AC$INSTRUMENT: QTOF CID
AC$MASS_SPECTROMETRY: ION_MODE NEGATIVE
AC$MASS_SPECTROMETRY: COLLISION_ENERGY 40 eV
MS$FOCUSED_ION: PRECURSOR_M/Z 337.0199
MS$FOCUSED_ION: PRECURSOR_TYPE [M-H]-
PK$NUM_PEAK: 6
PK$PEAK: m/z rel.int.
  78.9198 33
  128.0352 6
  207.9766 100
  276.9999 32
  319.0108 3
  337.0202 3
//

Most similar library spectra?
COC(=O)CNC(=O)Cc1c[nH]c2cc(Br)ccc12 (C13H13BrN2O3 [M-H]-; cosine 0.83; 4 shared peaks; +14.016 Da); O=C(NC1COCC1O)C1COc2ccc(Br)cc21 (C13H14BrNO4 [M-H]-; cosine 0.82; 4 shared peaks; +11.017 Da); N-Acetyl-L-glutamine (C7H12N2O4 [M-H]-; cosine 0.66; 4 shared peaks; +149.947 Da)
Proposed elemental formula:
C14H15BrN2O3
Can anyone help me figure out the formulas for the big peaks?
276.9999 C12H10BrN2O-, 207.9766 C9H7BrN-, 128.0352 C5H6NO3-, 78.9198 Br-
Structural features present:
amide; alcohol; benzene ring; indole; aryl bromide
What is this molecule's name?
rac-7-bromo-N-[(3R,4R)-4-hydroxyoxolan-3-yl]-4-methyl-1H-indole-2-carboxamide
Annotation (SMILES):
Cc1ccc(Br)c2[nH]c(C(=O)NC3COCC3O)cc12
